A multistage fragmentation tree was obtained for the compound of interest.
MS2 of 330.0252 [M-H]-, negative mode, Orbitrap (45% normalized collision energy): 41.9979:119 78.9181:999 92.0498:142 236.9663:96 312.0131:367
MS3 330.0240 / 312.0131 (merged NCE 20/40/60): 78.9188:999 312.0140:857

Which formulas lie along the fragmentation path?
C15H13BrN3O-, minus H2O gives C15H11BrN3-
Q: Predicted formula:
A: C15H14BrN3O
Q: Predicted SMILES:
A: CC(=NNC(=O)c1ccc(C)nc1)c1ccc(Br)cc1
